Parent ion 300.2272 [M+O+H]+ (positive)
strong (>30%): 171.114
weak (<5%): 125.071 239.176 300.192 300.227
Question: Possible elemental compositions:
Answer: C8H26FN9O (+2.0 ppm), C15H29N3O2 (-3.4 ppm), C11H25N9 (+6.1 ppm); 4 CHNOPSFCl formulas within 10 ppm
Question: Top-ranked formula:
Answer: C15H29N3O2
Question: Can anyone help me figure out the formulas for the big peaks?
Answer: 171.114 C8H15N2O2+
Question: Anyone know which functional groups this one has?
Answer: tertiary amine; urea; morpholine
Question: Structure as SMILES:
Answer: CCC1(C)CN(C(=O)NC2CCC(N(C)C)C2)CCO1
Question: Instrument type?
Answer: Bruker timsTOF Pro 2
Question: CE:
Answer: 20 eV
Question: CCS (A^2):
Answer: 175.2
